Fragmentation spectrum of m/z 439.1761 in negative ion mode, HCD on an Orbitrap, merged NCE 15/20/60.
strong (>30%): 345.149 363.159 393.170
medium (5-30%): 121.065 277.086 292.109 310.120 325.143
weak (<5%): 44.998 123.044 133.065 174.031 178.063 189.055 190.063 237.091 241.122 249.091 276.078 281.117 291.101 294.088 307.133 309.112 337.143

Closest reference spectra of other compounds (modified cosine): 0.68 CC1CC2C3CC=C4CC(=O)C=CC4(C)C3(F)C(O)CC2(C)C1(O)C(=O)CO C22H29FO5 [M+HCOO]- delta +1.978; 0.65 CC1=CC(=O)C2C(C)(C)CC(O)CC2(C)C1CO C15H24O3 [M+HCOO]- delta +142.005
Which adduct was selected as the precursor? [M+HCOO]-
Elemental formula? C21H27FO6
Observed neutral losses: CH2O2 (formic acid from the adduct) to 393.170
SMILES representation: CC12C=CC(=O)C=C1CCC1C3CC(O)C(O)(C(=O)CO)C3(C)CC(O)C12F
What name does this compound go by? triamcinolone
